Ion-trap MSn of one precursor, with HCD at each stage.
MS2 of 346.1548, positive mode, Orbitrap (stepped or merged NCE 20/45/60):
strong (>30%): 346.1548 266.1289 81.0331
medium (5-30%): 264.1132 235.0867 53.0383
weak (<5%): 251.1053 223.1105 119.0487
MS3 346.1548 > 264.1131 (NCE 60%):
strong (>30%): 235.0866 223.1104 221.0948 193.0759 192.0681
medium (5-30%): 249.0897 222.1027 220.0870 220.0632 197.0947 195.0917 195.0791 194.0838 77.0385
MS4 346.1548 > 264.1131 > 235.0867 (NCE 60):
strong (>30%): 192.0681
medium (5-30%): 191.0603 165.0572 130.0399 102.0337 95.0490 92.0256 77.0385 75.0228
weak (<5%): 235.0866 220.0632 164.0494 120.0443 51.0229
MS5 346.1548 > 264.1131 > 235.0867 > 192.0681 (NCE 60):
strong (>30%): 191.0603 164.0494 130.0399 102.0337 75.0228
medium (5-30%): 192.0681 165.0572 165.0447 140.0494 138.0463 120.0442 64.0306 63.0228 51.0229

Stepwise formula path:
C21H20N3O2+ -(C5H6O)-> C16H14N3O+ -(CH3N)-> C15H11N2O+ -(C2H3O)-> C13H8N2+
1. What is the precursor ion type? [M+H]+
2. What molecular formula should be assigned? C21H19N3O2
3. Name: N-[(FURAN-2-YL)METHYL]-2-(4-METHOXYPHENYL)-N-METHYLQUINAZOLIN-4-AMINE
4. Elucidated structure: COc1ccc(-c2nc(N(C)Cc3ccco3)c3ccccc3n2)cc1
